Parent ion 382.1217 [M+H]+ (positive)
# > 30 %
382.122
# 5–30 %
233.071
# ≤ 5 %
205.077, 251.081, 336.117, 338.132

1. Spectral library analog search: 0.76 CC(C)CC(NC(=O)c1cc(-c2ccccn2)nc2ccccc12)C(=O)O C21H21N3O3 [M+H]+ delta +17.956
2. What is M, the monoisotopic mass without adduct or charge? 381.1147
3. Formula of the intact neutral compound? C20H19N3O3S
4. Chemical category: Carboxylic acids and derivatives / Amino acids, peptides, and analogues
5. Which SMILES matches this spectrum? CSCCC(NC(=O)c1cc(-c2ccccn2)nc2ccccc12)C(=O)O
6. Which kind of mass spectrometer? Orbitrap ID-X
7. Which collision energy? 20% (normalized)
